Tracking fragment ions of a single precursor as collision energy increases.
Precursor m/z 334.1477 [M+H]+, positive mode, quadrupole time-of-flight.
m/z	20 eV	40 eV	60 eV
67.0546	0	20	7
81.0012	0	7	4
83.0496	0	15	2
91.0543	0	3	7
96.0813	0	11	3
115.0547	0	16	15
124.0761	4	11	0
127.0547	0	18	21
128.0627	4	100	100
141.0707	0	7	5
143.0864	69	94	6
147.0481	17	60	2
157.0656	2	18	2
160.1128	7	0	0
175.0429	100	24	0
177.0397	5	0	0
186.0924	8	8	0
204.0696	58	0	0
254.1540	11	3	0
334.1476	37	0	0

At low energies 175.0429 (C7H11O3S+) dominates the spectrum; 128.0627 (C10H8+) does so at high energies.
{"formula": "C18H23NO3S", "smiles": "CS(=O)(=O)CC1(CC(=O)N2CC=C(c3ccccc3)CC2)CC1"}
